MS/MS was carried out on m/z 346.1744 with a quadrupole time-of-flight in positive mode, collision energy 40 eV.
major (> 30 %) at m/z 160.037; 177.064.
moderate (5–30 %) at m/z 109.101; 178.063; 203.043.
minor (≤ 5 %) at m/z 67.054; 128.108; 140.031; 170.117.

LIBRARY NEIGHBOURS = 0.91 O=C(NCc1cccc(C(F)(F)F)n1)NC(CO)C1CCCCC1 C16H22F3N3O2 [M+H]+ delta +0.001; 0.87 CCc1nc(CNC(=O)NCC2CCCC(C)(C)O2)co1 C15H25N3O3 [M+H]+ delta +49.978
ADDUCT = [M+H]+
NEUTRAL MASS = 345.1664
CANDIDATE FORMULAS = C16H22F3N3O2 (+2.1 ppm), C13H24ClN7O2 (-2.5 ppm), C9H25FN7O4P (-5.3 ppm), C11H20F5N7 (-8.4 ppm); 48 CHNOPSFCl formulas within 10 ppm
FORMULA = C16H22F3N3O2
FRAGMENTS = 203.043 C8H6F3N2O+; 177.064 C7H8F3N2+; 160.037 C7H5F3N+; 109.101 C8H13+
SMILES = CC1(C)CC(CNC(=O)NCc2cccc(C(F)(F)F)n2)CCO1
